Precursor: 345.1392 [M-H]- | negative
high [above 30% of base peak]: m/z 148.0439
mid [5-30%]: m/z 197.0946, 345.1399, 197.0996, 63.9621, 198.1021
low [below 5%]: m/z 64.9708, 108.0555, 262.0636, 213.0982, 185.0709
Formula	C17H22N4O2S
Smiles	Cc1nccc(NCc2cccc(S(=O)(=O)N3CCCCC3)c2)n1
Instrument	Bruker timsTOF Pro 2
Collision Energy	40 eV
Ccs	174.8
